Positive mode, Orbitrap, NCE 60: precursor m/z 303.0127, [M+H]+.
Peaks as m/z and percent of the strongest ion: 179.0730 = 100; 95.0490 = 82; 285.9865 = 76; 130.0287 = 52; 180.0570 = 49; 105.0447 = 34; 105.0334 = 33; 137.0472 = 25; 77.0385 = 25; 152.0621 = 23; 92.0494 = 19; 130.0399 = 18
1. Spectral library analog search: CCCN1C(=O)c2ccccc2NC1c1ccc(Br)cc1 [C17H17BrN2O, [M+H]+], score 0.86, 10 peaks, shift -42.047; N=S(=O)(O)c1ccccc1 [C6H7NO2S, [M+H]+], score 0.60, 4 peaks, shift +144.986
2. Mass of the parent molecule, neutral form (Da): 302.0055
3. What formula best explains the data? C14H11BrN2O
4. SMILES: O=C1NC(c2cccc(Br)c2)Nc2ccccc21
5. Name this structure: 2-(3-bromophenyl)-2,3-dihydro-1H-quinazolin-4-one
